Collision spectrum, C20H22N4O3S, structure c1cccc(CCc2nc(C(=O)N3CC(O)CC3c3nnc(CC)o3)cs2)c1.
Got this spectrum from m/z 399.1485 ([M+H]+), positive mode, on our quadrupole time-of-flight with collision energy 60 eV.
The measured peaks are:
**high** 162.038, 216.049 [C12H10NOS+]
**mid** 124.994, 147.027, 154.066, 155.073, 173.030, 188.053 [C11H10NS+]
Ion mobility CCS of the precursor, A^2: 186.1
